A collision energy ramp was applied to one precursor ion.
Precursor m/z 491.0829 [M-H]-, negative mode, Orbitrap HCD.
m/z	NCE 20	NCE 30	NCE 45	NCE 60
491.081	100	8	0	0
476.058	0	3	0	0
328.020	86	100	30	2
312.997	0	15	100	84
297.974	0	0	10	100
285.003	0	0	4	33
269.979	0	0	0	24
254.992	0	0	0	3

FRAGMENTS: 328.020 C16H8O8-; 312.997 C15H5O8-; 285.003 C14H5O7-
FORMULA: C22H20O13
CLASS: Tannins / Hydrolyzable tannins
SMILES: COc1c(O)cc2c(=O)oc3c(OC)c(OC4OC(CO)C(O)C(O)C4O)cc4c(=O)oc1c2c34
NAME: 3,3'-Di-O-Methylellagic Acid 4'-Glucoside
